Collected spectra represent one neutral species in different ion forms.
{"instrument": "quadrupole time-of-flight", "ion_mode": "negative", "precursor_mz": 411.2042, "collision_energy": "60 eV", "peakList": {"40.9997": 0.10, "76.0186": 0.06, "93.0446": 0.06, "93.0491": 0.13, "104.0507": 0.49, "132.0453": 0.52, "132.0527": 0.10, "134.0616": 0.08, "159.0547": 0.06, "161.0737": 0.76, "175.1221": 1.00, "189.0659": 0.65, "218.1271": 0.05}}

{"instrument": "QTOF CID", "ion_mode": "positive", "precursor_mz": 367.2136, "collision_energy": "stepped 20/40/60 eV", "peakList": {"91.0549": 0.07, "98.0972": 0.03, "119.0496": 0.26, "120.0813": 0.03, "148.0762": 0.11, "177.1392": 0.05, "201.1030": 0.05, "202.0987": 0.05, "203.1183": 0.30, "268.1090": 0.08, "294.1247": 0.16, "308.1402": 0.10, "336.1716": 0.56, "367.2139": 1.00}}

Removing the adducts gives 366.2060 from 411.2042 as [M+HCOO]-, 366.2063 from 367.2136 as [M+H]+.
Elemental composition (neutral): C21H26N4O2. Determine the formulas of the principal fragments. from the [M+H]+ precursor, 336.1716 C20H22N3O2+; 294.1247 C17H16N3O2+; 203.1183 C12H15N2O+; 148.0762 C9H10NO+; 119.0496 C8H7O+. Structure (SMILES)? c1(CNC(=O)c2ccc(N3CCC(C)CC3)nc2)cccc(C(=O)NC)c1.
